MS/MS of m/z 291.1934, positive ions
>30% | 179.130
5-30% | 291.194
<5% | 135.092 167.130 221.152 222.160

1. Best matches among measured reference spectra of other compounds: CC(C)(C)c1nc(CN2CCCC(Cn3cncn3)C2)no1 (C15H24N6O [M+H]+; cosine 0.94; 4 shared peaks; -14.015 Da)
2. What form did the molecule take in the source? [M+H]+
3. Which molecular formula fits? C14H22N6O
4. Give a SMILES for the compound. CCCc1nc(CN2CCCC(Cn3cncn3)C2)no1
5. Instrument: Bruker timsTOF Pro 2
6. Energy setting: 20 eV
7. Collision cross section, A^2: 169.5
